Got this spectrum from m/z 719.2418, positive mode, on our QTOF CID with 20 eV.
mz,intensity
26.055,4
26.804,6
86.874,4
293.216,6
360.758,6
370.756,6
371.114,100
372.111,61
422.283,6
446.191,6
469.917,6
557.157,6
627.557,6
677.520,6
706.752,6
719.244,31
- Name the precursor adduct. [2M+Na]+
- What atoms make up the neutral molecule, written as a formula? C16H20N4O3S
